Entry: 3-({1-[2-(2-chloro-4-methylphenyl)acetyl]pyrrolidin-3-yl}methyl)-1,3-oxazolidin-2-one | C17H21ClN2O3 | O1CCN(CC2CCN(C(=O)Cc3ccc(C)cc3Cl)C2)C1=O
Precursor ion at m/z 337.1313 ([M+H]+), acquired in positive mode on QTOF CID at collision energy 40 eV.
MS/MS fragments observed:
139.031		100 [C8H8Cl+];
171.113		98 [C8H15N2O2+];
142.087		17 [C7H12NO2+];
100.040		11 [C4H6NO2+];
154.087		10 [C8H12NO2+];
84.081		9 [C5H10N+];
82.066		6 [C5H8N+];
103.055		4 [C8H7+];
98.097		3 [C6H12N+];
88.040		2 [C3H6NO2+]
